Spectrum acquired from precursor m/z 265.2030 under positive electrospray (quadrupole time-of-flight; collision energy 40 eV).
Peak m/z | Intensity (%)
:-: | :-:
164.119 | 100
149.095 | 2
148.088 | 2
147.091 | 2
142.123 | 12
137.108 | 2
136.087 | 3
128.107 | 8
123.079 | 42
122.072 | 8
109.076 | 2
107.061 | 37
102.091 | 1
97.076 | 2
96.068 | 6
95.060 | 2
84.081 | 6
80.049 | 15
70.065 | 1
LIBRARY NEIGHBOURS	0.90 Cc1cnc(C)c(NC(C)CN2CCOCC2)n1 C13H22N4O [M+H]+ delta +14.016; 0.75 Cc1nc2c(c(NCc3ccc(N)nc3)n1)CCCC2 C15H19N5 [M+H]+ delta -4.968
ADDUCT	[M+H]+
CANDIDATE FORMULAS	C11H25FN4O2 (-1.6 ppm), C14H24N4O (+2.7 ppm), C13H29ClN2O (-4.2 ppm), C13H28O5 (+7.8 ppm), C7H21FN10 (+8.5 ppm); 6 CHNOPSFCl formulas within 10 ppm
FORMULA	C14H24N4O
GROUPS	tertiary amine, morpholine
SMILES	Cc1cnc(C)c(NCC(C)N2CCOCC2C)n1
NAME	3,6-dimethyl-N-[2-(3-methylmorpholin-4-yl)propyl]pyrazin-2-amine
